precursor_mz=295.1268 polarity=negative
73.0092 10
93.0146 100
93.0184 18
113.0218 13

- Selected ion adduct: [M-H]-
- Calculate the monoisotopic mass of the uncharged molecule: 296.1336
- Determine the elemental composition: C15H18F2N2O2
- What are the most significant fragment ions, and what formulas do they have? 113.0218 C6H3F2-; 93.0146 C6H2F-
- List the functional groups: urea, benzene ring, morpholine, aryl fluoride
- Candidate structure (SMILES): N1(C(=O)NC(c2cc(F)ccc2F)C2CC2)CCOCC1
- Instrument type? Bruker timsTOF Pro 2
- CE: 60 eV
- Collision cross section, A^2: 168.3
